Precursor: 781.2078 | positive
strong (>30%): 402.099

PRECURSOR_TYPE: [2M+Na]+. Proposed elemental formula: C18H21NO6S. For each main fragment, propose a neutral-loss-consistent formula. 402.099 C18H21NNaO6S+. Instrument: Bruker timsTOF Pro 2. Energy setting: stepped 20/40/60 eV. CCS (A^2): 267.1.
